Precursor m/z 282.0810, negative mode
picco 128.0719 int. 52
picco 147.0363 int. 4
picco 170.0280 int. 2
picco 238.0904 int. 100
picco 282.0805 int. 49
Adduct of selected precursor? [M-H]-. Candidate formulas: C13H17NO4S (+1.6 ppm), C8H12F3N5O3 (-3.3 ppm), C15H19Cl2N (-4.2 ppm), C14H10FN5O (+4.7 ppm), C11H20ClFNO2P (-7.6 ppm); 26 CHNOPSFCl formulas within 10 ppm. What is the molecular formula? C13H17NO4S. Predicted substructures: carboxylic acid; sulfonamide; benzene ring; piperidine. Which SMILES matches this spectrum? O=C(O)C1CCCN(S(=O)(=O)Cc2ccccc2)C1. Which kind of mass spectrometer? Bruker timsTOF Pro 2. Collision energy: 20 eV. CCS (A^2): 158.9.
